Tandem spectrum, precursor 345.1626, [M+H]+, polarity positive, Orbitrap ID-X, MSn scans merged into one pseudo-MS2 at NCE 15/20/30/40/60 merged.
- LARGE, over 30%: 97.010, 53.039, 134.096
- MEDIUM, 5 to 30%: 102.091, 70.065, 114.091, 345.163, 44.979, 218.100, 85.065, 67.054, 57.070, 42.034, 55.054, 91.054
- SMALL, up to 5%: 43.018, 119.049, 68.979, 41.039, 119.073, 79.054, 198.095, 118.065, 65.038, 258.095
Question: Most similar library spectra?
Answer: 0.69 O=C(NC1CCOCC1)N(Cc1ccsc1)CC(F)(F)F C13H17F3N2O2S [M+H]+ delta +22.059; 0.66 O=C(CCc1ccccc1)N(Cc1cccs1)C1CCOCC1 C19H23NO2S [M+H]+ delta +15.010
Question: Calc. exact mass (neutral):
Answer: 344.1558
Question: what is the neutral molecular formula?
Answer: C19H24N2O2S
Question: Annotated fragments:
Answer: 114.091 C6H12NO+; 102.091 C5H12NO+; 97.010 C5H5S+; 70.065 C4H8N+; 53.039 C4H5+
Question: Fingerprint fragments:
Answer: 57.070 = butyl cation
Question: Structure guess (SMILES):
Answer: Cc1ccc(NC(=O)N(Cc2cccs2)C2CCOCC2)cc1C
